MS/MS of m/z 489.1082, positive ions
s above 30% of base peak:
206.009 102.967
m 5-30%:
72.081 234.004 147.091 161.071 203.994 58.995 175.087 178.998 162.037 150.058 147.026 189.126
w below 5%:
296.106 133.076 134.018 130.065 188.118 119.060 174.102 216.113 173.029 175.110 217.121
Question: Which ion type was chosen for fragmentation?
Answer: [M+H]+
Question: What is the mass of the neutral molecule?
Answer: 488.1011
Question: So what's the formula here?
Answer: C22H24N4O3S3
Question: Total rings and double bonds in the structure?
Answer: 13
Question: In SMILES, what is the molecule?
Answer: CS(=O)(=O)N1CCN(c2ccccc2NC(=O)CSc2nc(-c3ccccc3)cs2)CC1
Question: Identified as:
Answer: N-{2-[4-(methylsulfonyl)-1-piperazinyl]phenyl}-2-[(4-phenyl-1,3-thiazol-2-yl)sulfanyl]acetamide
Question: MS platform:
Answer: Orbitrap ID-X
Question: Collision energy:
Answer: NCE 60
